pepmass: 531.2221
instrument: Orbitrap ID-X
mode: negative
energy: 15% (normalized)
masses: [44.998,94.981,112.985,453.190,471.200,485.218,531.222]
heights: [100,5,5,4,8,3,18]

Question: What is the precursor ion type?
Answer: [M+HCOO]-
Question: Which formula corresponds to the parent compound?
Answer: C27H34O8
Question: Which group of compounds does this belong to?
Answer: Prenol lipids / Triterpenoids
Question: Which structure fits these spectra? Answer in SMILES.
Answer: C=C1C2CCC3(C)C(c4ccoc4)OC(=O)CC13OC1CC(=O)C(C)(C)C(C(O)C(=O)OC)C12C
Question: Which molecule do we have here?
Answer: Methyl 6-hydroxyangolensate
